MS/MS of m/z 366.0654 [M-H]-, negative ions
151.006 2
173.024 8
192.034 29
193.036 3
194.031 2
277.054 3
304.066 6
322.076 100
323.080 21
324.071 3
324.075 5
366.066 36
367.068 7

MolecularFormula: C19H14ClN3O3
Interpreted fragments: 322.076 C18H13ClN3O-, 192.034 C9H7ClN3-, 173.024 C10H5O3-
Which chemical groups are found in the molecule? lactone, amide, benzene ring, pyrazole, aryl chloride
Output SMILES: O=C1OC(C(=O)Nc2cc(Cl)ccc2-n2cccn2)Cc2ccccc21
Instrument: Bruker timsTOF Pro 2
Which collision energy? 20 eV
CCS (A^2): 181.3
